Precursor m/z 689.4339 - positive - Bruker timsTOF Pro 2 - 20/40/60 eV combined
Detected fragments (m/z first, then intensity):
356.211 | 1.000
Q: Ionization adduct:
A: [2M+Na]+
Q: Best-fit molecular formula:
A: C19H28FN3O
